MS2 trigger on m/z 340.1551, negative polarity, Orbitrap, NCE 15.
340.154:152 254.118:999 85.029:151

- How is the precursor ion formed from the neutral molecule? [M-H]-
- Theoretical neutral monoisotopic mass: 341.1627
- Deduce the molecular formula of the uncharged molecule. C20H23NO4
- Which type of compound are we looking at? Benzenoids > Benzene and substituted derivatives > Phenoxyacetic acid derivatives
- Give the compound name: Efaproxiral
- Predicted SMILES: Cc1cc(C)cc(NC(=O)Cc2ccc(OC(C)(C)C(=O)O)cc2)c1
